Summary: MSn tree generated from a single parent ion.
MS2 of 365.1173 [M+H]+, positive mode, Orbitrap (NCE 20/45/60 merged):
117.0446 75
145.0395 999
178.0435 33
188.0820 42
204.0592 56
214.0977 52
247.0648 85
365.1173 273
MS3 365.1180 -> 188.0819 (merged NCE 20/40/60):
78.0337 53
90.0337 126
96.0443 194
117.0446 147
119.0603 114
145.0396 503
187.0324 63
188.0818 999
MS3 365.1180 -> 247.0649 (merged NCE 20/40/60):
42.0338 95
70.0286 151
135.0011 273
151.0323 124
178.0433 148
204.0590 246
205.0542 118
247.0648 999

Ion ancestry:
C18H17N6OS+ -(C8H7N3S)-> C10H10N3O+
C18H17N6OS+ -(C7H6N2)-> C11H11N4OS+
formula: C18H16N6OS
smiles: O=C(c1cnc2ccccn12)N1CCN(c2ncnc3ccsc23)CC1
